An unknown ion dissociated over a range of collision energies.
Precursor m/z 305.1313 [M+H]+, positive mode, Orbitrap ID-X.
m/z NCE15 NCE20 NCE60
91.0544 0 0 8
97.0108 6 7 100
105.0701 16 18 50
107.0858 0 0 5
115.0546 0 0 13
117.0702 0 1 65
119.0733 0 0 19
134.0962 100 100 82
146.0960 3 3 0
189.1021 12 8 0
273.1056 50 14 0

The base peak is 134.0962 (C9H12N+) when the collision energy is low and 97.0108 (C5H5S+) when it is high.
1. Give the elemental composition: C16H20N2O2S
2. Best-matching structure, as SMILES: COC(CNC(=O)NCc1cccs1)c1ccccc1C
